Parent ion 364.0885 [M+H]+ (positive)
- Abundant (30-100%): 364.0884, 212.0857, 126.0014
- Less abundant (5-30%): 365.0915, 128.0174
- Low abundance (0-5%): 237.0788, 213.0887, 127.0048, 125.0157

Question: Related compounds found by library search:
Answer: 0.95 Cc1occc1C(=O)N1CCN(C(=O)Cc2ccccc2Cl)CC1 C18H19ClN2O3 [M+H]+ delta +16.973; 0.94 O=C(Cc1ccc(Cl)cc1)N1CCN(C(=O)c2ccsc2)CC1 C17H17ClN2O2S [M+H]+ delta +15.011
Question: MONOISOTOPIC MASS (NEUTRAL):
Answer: 363.0808
Question: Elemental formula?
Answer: C17H18ClN3O2S
Question: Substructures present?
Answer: amide, benzene ring, piperazine, aryl chloride
Question: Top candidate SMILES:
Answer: Cc1nscc1C(=O)N1CCN(C(=O)Cc2cccc(Cl)c2)CC1
Question: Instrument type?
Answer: Bruker timsTOF Pro 2
Question: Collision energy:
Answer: 20 eV
Question: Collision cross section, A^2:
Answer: 174.0
